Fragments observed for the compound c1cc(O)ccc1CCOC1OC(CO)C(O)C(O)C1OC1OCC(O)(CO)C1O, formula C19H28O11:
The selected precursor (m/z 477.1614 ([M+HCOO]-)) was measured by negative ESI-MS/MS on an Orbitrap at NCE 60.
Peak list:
44.9978	2	CHO2-
59.0135	100	C2H3O2-
71.0135	50	C3H3O2-
73.0291	22	C3H5O2-
83.0135	2	C4H3O2-
85.0291	13	C4H5O2-
89.0240	33	C3H5O3-
95.0135	6	C5H3O2-
99.0084	58	C4H3O3-
101.0240	22	C4H5O3-
113.0241	27	C5H5O3-
119.0346	4	C4H7O4-
119.0499	27	C8H7O-
131.0346	4	C5H7O4-
137.0604	5	C8H9O2-
161.0240	2
